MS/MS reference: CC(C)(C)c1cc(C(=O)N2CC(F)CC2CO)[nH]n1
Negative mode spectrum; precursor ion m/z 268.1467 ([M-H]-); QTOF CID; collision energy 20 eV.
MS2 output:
ProductMz & Abund \\
123.0931 & 169 \\
167.0829 & 476 \\
218.1299 & 86 \\
230.1295 & 33 \\
248.1405 & 999 \\
268.1467 & 173 \\
Ion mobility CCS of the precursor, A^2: 167.9
